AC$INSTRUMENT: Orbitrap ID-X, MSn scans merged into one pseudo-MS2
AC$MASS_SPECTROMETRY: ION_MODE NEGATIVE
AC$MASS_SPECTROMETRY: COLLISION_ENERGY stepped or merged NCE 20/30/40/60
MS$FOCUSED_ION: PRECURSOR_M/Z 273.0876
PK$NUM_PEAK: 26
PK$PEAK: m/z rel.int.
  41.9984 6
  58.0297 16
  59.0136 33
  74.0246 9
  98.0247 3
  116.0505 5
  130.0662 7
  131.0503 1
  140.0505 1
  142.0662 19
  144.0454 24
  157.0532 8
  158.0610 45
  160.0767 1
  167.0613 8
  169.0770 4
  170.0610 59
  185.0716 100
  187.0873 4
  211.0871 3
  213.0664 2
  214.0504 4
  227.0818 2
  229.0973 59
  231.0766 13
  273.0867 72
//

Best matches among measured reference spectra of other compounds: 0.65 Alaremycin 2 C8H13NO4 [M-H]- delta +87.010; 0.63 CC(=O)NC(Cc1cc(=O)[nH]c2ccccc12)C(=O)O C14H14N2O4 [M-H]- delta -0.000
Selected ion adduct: [M-H]-
Exact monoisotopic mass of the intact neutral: 274.0954
Q: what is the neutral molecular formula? C14H14N2O4
Which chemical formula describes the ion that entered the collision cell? C14H13N2O4-
Exercise: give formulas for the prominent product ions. 229.0973 C13H13N2O2-; 185.0716 C11H9N2O-; 170.0610 C11H8NO-; 158.0610 C10H8NO-; 59.0136 C2H3O2-
Are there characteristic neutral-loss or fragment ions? 74.0246 = glycinate; 59.0136 = acetate or sugar cross-ring ion
Propose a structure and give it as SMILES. CC(=O)NC(Cc1c[nH]c2ccccc(=O)c12)C(=O)O
